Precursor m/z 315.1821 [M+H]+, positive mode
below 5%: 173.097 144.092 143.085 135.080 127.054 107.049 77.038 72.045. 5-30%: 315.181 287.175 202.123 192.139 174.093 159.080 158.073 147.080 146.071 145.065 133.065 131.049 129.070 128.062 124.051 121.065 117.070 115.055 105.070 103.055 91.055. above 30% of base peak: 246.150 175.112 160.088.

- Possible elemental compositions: C17H22N4O2 (+1.7 ppm), C9H27ClN8S (-6.3 ppm), C11H27ClN4O4 (+8.7 ppm), C12H20F2N8 (-9.8 ppm); 28 CHNOPSFCl formulas within 10 ppm
- Best-fit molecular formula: C17H22N4O2
- Main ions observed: 246.150 C15H20NO2+, 202.123 C13H16NO+, 175.112 C12H15O+
- Substructure-indicative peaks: 91.055 = benzyl/tropylium
- Which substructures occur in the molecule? amide, methoxy, benzene ring
- Can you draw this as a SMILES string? c1(OC)ccc2c(c1)CC(C)N(C(=O)CCn1ccnn1)C2C
- Instrument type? Bruker timsTOF Pro 2
- Which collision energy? 20/40/60 eV combined
- Collision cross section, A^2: 177.2
